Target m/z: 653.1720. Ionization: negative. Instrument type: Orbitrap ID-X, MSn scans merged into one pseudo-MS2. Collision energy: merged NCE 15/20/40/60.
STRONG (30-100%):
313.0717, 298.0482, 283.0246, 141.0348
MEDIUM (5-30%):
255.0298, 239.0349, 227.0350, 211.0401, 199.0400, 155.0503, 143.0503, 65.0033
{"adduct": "[M+HCOO]-", "formula": "C28H32O15", "fragments": "313.0717 C17H13O6-, 298.0482 C16H10O6-, 65.0033 C4HO-", "class": "Phenylpropanoids and polyketides > Isoflavonoids", "np_class": "Shikimates and Phenylpropanoids / Isoflavonoids", "groups": "phenol, alcohol, methoxy, glycoside, benzene ring", "smiles": "COc1ccc(-c2coc3cc(OC4OC(COC5OCC(O)C(O)C5O)C(O)C(O)C4O)c(OC)c(O)c3c2=O)cc1", "name": "Kakkalide", "main_family": "Fabaceae"}
